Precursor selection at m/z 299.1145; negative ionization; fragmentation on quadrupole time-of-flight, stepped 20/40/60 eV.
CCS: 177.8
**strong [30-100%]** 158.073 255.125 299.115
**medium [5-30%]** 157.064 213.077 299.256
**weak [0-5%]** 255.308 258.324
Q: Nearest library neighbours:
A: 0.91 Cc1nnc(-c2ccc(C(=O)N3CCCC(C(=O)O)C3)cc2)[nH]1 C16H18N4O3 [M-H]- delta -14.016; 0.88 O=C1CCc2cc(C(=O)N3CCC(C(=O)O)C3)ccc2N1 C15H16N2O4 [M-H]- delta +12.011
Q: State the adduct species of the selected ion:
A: [M-H]-
Q: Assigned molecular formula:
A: C15H16N4O3
Q: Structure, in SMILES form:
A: Cc1nnc(-c2ccc(C(=O)N3CCC(C(=O)O)C3)cc2)[nH]1
